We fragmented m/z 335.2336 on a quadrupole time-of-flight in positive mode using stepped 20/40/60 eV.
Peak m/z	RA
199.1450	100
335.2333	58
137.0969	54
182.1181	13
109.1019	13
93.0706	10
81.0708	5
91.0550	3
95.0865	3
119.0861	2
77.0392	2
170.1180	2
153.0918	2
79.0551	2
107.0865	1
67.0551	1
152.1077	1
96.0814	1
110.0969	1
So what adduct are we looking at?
[M+H]+
What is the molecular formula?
C19H30N2O3
Assigned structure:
C1CC(=CC(=O)N2CCC(C3OCCC3C(N)=O)CC2)CCC1C
